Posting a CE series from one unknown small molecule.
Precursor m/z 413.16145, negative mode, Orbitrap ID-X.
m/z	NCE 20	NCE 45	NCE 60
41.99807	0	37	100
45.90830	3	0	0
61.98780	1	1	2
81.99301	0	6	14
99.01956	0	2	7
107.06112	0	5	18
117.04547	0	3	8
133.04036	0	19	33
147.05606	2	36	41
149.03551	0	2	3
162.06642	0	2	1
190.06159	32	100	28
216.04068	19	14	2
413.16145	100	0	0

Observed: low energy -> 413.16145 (C24H21N4O3-) base peak; high energy -> 41.99807 (CNO-) base peak.
1. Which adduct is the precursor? [M-H]-
2. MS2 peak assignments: 216.04068 C10H6N3O3-, 190.06159 C9H8N3O2-, 147.05606 C8H7N2O-, 133.04036 C7H5N2O-, 107.06112 C6H7N2-, 81.99301 C3NO2-, 41.99807 CNO-
3. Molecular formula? C24H22N4O3
4. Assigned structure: Cc1ccc(-c2cccc(CNC(=O)Nc3cccc(N4C(=O)CNC4=O)c3)c2)cc1
